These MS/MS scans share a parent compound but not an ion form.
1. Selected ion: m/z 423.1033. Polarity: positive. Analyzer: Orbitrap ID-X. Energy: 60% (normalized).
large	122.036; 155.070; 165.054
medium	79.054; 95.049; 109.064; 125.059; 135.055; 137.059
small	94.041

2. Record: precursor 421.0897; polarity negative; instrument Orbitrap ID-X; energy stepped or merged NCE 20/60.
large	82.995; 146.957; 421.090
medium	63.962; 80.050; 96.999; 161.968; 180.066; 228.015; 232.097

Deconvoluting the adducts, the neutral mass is 422.0960 from 423.1033 as [M+H]+; 422.0970 from 421.0897 as [M-H]-.
Formula	C19H22N2O5S2
Fragments	from the [M+H]+ precursor, 165.054 C9H9O3+, 137.059 C8H9O2+, 125.059 C7H9O2+, 122.036 C7H6O2+, 95.049 C6H7O+
Smiles	COc1cc(OC)cc(C(=O)N2CC3CC2CC3NS(=O)(=O)c2cccs2)c1
